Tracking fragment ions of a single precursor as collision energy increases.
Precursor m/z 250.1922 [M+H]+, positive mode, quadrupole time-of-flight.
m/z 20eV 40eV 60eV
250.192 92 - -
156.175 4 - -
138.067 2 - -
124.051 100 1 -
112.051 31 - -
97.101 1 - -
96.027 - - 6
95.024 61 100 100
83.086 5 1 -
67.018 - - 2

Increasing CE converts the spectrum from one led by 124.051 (C5H6N3O+) to one led by 95.024 (C4H3N2O+).
{"fragments": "124.051 C5H6N3O+; 112.051 C4H6N3O+; 95.024 C4H3N2O+", "formula": "C14H23N3O", "smiles": "CC1CCC(C(C)C)N(C(=O)c2cc[nH]n2)CC1"}
